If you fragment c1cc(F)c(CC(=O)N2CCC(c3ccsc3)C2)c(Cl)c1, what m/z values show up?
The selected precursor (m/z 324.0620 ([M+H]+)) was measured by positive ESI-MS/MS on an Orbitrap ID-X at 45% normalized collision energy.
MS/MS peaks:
mz = { 44.0493, 70.0648, 97.0103, 103.0539, 137.0417, 143.0057, 154.0683, 324.0630 };
intensity = { 12, 4, 6, 5, 41, 100, 78, 4 };
annotation = ["C2H6N+", "C4H8N+", "C5H5S+", "", "C8H9S+", "C7H5ClF+", "C8H12NS+", "C16H16ClFNOS+"]
